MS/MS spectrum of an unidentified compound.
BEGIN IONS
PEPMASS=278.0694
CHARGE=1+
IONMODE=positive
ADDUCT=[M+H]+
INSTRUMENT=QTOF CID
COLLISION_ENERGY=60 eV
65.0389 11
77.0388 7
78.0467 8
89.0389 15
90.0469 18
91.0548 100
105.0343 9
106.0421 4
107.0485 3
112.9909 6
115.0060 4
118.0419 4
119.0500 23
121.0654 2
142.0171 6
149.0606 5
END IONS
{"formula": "C13H12ClN3O2", "smiles": "COC(=O)c1cccc(CNc2ncc(Cl)cn2)c1", "name": "methyl 3-{[(5-chloropyrimidin-2-yl)amino]methyl}benzoate"}
